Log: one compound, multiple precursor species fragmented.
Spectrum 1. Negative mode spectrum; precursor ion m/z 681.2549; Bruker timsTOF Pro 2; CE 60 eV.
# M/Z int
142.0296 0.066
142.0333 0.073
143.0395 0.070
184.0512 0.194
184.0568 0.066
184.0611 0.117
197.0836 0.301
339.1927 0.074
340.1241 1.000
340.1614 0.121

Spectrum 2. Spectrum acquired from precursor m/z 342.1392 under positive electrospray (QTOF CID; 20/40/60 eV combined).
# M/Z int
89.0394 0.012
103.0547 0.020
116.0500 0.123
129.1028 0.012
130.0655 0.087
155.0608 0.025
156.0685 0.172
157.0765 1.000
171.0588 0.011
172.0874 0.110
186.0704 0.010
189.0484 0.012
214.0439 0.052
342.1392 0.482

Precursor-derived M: 341.1311 from 681.2549 as [2M-H]-; 341.1319 from 342.1392 as [M+H]+.
- So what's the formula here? C17H19N5OS
- Fragmentation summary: from the [2M-H]- precursor, 340.1241 C17H18N5OS-
- What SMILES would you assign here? C(Nc1nc(C2CCOCC2)ns1)c1ccccc1-c1ncc[nH]1
